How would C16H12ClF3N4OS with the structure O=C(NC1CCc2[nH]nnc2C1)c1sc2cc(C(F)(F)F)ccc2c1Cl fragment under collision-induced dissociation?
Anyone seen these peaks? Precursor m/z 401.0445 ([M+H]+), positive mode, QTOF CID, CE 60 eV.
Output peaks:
strong (>30%): 94.066 234.959 [C9H3ClF3S+] 262.954 [C10H3ClF3OS+]
medium (5-30%): 77.039 93.058 122.072 190.987 199.991 202.007
weak (<5%): 67.055 216.969 [C9H4ClF2S+]
